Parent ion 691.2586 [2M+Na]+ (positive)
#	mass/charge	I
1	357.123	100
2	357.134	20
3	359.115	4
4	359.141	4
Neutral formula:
C17H22N2O3S
Which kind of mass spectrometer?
Bruker timsTOF Pro 2
Energy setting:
60 eV
Collision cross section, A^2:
260.8
